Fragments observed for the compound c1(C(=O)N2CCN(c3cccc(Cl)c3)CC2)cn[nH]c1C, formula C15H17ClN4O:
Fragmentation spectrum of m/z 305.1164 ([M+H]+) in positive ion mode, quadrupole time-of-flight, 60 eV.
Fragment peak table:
Big peaks: 109.0401 [C5H5N2O+]
Mid-size peaks: 82.0297 [C4H4NO+] 118.0656 [C8H8N+] 119.0731 [C8H9N+] 154.0425 [C8H9ClN+]
